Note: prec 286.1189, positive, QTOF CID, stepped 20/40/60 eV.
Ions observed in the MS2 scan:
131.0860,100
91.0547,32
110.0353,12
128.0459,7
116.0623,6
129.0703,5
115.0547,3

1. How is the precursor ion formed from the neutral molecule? [M+H]+
2. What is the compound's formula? C15H15N3O3
3. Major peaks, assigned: 131.0860 C10H11+; 129.0703 C10H9+; 128.0459 C4H6N3O2+; 116.0623 C9H8+; 110.0353 C4H4N3O+; 91.0547 C7H7+
4. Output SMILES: O=C(O)c1n[nH]cc1NC(=O)C1CCCc2ccccc21
